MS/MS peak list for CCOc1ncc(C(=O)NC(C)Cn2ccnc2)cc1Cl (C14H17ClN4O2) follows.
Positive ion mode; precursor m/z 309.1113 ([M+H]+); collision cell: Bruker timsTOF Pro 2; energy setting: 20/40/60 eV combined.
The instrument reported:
m/z 72.984 <0.150> 127.990 <0.229>(C5H3ClNO+) 155.985 <0.770>(C6H3ClNO2+) 213.043 <0.354>(C9H10ClN2O2+) 241.075 <1.000>(C11H14ClN2O2+).
